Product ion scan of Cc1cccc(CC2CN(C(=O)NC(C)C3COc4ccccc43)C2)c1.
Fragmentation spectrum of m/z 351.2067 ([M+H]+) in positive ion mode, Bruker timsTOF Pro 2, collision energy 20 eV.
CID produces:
91.054 46 C7H7+
119.086 22 C9H11+
143.086 565 C11H11+
145.102 824 C11H13+
147.081 459 C10H11O+
162.129 314 C11H16N+
164.107 28 C10H14NO+
205.134 100 C12H17N2O+
351.207 999 C22H27N2O2+
Collision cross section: 185.0
